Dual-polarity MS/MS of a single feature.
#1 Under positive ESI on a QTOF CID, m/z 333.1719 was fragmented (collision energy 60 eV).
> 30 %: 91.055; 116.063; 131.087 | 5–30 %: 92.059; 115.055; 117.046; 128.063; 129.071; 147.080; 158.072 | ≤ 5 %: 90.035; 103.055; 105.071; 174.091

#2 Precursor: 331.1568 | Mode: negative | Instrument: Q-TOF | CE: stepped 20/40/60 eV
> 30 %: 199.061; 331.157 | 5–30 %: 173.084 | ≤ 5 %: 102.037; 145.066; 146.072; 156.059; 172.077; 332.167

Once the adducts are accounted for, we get 332.1646 from 333.1719 as [M+H]+; 332.1641 from 331.1568 as [M-H]-.
{"formula": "C20H20N4O", "fragments": "from the [M+H]+ precursor, 131.087 C10H11+, 129.071 C10H9+, 116.063 C9H8+, 115.055 C9H7+, 91.055 C7H7+", "smiles": "c1ccc(C)c(C2(C(=O)Nc3cccc(-c4n[nH]c(C)n4)c3)CC2)c1"}
